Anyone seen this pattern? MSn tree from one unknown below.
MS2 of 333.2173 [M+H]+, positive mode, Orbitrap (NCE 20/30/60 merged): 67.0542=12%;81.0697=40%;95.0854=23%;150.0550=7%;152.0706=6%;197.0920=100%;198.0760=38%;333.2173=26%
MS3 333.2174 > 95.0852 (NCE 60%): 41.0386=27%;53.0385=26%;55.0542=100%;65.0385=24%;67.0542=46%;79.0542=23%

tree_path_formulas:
C19H29N2O3+ -(C12H18N2O3)-> C7H11+
Based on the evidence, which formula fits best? C19H28N2O3
Give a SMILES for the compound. O=C(NC1CCC2CCCCC2C1)c1coc(C2CCOCC2)n1
